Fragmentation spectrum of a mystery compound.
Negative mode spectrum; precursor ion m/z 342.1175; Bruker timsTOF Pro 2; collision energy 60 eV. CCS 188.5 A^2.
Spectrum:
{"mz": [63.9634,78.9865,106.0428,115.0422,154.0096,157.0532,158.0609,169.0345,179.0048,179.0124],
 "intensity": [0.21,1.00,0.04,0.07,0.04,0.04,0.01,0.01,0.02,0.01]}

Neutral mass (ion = [M-H]-): 342.1175 + 1.0073 = 343.1248 Da.
With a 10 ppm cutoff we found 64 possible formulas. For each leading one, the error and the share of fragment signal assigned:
C19H21NO3S +1.6 ppm, 100%
C9H19F2N7O3S +2.8 ppm, 99%
C9H22FN7O2S2 -3.7 ppm, 99%
C13H22N5O2PS +4.6 ppm, 100%
Tied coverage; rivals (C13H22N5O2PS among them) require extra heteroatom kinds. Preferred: C19H21NO3S, +1.6 ppm, RDBE 10.
Top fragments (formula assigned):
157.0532 C10H7NO-, loss of C9H13O2S
154.0096 C7H6O2S-, loss of C12H14NO
78.9865 CH3O2S-, loss of C18H17NO
63.9634 O2S-, loss of C19H20NO
Record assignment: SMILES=Cc1ccc(S(C)(=O)=O)cc1C(=O)NC1(C)Cc2ccccc2C1; formula=C19H21NO3S
